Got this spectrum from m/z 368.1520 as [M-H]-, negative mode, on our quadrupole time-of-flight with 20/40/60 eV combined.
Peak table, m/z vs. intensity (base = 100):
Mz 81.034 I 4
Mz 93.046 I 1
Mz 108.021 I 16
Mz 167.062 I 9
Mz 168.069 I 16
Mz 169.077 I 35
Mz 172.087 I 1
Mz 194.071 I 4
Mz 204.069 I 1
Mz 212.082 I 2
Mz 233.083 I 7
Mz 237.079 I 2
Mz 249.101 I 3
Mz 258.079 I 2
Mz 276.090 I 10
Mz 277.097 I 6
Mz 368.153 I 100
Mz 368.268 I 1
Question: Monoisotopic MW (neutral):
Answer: 369.1590
Question: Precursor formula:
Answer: C22H18N5O-
Question: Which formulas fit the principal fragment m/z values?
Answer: 169.077 C11H9N2-; 168.069 C11H8N2-; 108.021 C4H2N3O-
Question: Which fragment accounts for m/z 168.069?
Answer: C11H8N2-
Question: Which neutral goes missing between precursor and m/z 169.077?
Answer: C11H9N3O
Question: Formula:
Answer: C22H19N5O
Question: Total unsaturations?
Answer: 16
Question: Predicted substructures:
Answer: amide, aniline nitrogen, benzene ring, pyridine, pyrazole
Question: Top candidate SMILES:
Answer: O=C(Nc1ccn(Cc2ccccc2)n1)c1ccc(Nc2ccncc2)cc1
